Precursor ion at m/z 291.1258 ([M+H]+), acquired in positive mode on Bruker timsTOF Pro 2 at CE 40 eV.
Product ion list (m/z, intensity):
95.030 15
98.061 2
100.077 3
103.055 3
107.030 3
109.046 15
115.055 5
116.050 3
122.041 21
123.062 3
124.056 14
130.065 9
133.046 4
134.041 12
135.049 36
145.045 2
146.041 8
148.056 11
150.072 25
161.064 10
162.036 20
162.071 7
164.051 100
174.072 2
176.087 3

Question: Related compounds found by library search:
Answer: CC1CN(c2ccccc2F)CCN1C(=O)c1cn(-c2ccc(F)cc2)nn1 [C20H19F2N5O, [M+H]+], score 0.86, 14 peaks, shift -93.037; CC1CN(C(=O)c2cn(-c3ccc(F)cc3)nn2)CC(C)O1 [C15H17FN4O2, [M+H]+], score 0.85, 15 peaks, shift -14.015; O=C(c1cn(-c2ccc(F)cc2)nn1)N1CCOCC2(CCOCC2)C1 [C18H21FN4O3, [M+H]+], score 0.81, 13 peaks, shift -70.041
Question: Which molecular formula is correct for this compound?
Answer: C14H15FN4O2
Question: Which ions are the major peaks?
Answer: 109.046 C7H6F+; 95.030 C6H4F+
Question: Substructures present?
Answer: amide, benzene ring, morpholine, aryl fluoride
Question: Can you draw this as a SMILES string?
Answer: CC1COCCN1C(=O)c1cn(-c2ccc(F)cc2)nn1
Question: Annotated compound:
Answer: 4-[1-(4-fluorophenyl)-1H-1,2,3-triazole-4-carbonyl]-3-methylmorpholine
